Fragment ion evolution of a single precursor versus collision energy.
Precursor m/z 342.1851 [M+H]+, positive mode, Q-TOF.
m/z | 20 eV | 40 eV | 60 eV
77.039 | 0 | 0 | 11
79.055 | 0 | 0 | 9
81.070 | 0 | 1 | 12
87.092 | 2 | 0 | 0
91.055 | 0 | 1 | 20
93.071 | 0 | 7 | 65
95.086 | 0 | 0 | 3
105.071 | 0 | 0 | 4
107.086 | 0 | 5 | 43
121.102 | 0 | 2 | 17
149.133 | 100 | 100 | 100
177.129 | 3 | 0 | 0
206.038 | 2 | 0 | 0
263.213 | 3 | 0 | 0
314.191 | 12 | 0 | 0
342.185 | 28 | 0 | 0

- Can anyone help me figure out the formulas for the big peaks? 314.191 C15H28N3O2S+, 149.133 C11H17+, 121.102 C9H13+, 107.086 C8H11+, 93.071 C7H9+
- Composition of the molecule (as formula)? C16H27N3O3S
- Assigned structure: CC12CC3CC(C1)CC(C(=O)N1CCN(S(N)(=O)=O)CC1)(C3)C2
